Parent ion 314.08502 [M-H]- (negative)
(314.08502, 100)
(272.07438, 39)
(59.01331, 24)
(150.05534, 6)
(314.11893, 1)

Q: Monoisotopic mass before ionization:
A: 315.0929
Q: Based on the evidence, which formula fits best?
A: C17H17NO3S
Q: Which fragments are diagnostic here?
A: 59.01331 = acetate or sugar cross-ring ion
Q: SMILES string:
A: CC(=O)Nc1ccc(Sc2ccccc2COC(C)=O)cc1
Q: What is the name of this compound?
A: 2-{[4-(acetylamino)phenyl]sulfanyl}benzyl acetate
Q: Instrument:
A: Orbitrap ID-X
Q: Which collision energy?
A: 20% (normalized)
